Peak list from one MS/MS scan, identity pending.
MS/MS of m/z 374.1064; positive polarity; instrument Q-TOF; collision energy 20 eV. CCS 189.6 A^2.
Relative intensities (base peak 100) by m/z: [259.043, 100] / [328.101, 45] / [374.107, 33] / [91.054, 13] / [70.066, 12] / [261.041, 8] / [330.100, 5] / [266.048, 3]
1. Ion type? [M+H]+
2. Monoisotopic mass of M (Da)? 373.0984
3. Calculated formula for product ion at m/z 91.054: C7H7+
4. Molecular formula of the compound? C19H19NO5S
5. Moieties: carboxylic acid, amide, sulfone, benzene ring, pyrrolidine
6. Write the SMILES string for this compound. O=C(O)C1CCCN1C(=O)c1ccc(S(=O)(=O)Cc2ccccc2)cc1
